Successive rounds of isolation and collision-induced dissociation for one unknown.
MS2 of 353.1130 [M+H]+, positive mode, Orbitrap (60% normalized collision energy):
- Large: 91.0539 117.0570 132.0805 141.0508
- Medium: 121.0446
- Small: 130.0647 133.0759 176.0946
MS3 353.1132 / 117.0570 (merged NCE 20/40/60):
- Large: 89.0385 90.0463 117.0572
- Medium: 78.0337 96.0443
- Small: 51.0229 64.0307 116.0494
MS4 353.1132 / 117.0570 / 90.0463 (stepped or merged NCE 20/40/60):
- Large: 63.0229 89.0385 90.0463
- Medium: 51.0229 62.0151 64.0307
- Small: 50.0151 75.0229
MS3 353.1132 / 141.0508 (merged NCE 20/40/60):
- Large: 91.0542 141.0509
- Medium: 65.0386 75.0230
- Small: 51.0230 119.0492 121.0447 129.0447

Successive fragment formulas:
C17H19F2N2O2S+, minus C9H12F2NO2S gives C8H7N+, minus CHN gives C7H6+
C17H19F2N2O2S+, minus C9H12N2O2S gives C8H7F2+
What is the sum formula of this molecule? C17H18F2N2O2S. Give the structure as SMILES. O=S(=O)(Cc1ccc(C(F)F)cc1)NCC1(c2ccccn2)CC1.
